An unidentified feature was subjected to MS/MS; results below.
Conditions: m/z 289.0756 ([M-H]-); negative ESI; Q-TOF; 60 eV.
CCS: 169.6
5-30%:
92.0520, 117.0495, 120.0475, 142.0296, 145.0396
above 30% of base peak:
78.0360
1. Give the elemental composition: C15H15ClN2O2
2. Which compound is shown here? N-[1-(4-chlorophenyl)-2-methoxyethyl]pyridine-3-carboxamide
3. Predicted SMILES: n1cccc(C(=O)NC(COC)c2ccc(Cl)cc2)c1
